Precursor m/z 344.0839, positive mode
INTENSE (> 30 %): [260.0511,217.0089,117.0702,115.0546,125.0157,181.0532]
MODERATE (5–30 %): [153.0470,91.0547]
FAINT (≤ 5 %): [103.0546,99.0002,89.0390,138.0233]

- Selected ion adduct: [M+H]+
- Possible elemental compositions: C12H12ClF2N7O (+1.8 ppm), C14H18ClN3O3S (+2.6 ppm), C11H17Cl2F2N5O (-3.5 ppm), C15H16F2NO4P (-5.5 ppm), C9H12F3N5O6 (+7.7 ppm); 96 CHNOPSFCl formulas within 10 ppm
- Formula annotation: C14H18ClN3O3S
- Deduce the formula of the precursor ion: C14H19ClN3O3S+
- Translate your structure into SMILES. Cc1nc(CN(C)S(=O)(=O)c2cc(C(C)C)ccc2Cl)no1
- MS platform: Bruker timsTOF Pro 2
- Energy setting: stepped 20/40/60 eV
- CCS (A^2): 177.9
